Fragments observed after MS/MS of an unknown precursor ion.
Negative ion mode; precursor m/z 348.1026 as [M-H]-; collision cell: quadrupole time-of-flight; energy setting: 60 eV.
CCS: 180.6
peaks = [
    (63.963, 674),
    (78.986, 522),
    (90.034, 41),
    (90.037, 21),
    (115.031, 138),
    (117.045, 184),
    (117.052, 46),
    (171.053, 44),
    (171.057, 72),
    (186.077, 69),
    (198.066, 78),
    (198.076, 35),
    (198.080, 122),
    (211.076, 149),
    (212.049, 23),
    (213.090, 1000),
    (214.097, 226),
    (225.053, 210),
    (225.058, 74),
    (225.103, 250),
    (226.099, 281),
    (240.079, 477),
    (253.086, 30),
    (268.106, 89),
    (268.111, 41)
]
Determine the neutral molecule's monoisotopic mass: 349.1096
Give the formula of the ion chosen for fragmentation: C16H18N3O4S-
Assigned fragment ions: 240.079 C13H10N3O2-, 226.099 C13H12N3O-, 214.097 C12H12N3O-, 78.986 CH3O2S-, 63.963 O2S-
Fragment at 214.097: C12H12N3O-
What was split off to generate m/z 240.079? C3H8O2S
Give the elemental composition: C16H19N3O4S
Index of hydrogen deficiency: 9
Please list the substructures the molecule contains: amide, benzene ring, pyrimidine
Report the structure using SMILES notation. CCc1cc(=O)[nH]c(-c2cccc(NC(=O)CCS(C)(=O)=O)c2)n1
